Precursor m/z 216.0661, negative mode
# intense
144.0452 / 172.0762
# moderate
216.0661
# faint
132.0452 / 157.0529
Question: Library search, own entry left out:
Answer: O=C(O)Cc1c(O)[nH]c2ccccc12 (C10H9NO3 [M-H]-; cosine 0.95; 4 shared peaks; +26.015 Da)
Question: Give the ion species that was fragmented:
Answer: [M-H]-
Question: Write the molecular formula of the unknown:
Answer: C12H11NO3
Question: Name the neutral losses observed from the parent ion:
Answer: CO2 (carbon dioxide) to 172.0762
Question: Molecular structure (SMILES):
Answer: c1ccc2ccn(C(C)C(=O)O)c(=O)c2c1
Question: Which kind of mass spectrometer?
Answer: Orbitrap ID-X
Question: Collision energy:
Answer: NCE 15
